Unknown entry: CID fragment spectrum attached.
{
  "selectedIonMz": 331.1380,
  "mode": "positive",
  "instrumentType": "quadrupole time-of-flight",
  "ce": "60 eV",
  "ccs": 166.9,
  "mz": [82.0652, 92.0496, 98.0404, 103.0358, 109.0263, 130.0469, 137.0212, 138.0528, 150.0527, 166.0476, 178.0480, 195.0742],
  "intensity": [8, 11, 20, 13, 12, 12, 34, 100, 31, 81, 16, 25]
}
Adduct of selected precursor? [M+H]+. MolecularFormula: C14H17F3N4O2. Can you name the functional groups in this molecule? amide, tertiary amine, pyridine, pyrrolidine, trifluoromethyl. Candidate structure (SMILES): NC(=O)C1CN(CC(=O)NCc2cccnc2)CC1C(F)(F)F.
